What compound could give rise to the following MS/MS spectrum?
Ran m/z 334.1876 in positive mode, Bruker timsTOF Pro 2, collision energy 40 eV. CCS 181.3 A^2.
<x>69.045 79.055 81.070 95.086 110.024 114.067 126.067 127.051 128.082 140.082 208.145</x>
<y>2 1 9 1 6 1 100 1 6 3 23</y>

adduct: [M+H]+
formula: C16H23N5O3
groups: amide
smiles: Cc1conc1C(=O)NC1CCCCC1Cc1nn(C)c(=O)n1C
